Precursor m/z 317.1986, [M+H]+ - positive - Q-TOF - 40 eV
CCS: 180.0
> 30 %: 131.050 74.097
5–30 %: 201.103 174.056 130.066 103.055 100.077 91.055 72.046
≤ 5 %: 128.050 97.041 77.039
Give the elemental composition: C17H24N4O2
Name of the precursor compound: 3,3-diethyl-1-{2-[4-(3-ethyl-1,2,4-oxadiazol-5-yl)phenyl]ethyl}urea
Structure, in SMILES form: CCc1noc(-c2ccc(CCNC(=O)N(CC)CC)cc2)n1
